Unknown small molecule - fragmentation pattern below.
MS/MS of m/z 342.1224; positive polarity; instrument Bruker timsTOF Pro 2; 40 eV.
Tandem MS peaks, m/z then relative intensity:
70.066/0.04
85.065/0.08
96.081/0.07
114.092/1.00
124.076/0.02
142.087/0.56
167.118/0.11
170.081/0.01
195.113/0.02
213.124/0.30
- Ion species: [M+H]+
- What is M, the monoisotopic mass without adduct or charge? 341.1142
- Give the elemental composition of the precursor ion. C15H21ClN3O4+
- Fragment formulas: 213.124 C10H17N2O3+, 167.118 C9H15N2O+, 142.087 C7H12NO2+, 114.092 C6H12NO+, 85.065 C5H9O+
- Any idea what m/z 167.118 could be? C9H15N2O+
- The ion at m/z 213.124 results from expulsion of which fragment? C5H4ClNO
- MolecularFormula: C15H20ClN3O4
- RDB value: 7
- Which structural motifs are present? amide, lactam, alcohol, pyridine, aryl chloride
- Connectivity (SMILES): O(CCNC(=O)CN1CCCCC(O)C1=O)c1ccc(Cl)cn1
